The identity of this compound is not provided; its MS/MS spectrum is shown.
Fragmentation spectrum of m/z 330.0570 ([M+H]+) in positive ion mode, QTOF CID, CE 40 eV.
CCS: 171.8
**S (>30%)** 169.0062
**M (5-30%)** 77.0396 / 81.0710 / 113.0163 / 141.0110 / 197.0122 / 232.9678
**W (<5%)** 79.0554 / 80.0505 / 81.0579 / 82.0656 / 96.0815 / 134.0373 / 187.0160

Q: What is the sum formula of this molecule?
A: C14H16ClNO4S
Q: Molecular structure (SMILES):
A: Cc1c(Cl)cc(S(=O)(=O)N2CC3CC2(C)C3)cc1C(=O)O
